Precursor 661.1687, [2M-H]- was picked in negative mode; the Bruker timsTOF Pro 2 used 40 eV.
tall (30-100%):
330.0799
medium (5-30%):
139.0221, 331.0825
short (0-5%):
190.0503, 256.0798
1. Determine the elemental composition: C17H17NO4S
2. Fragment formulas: 330.0799 C17H16NO4S-; 190.0503 C10H8NO3-; 139.0221 C7H7OS-
3. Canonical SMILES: c1(C(=O)O)cccc(CCNC(=O)c2cc3c(s2)CCOC3)c1
4. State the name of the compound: 3-[2-({4H,6H,7H-thieno[3,2-c]pyran-2-yl}formamido)ethyl]benzoic acid
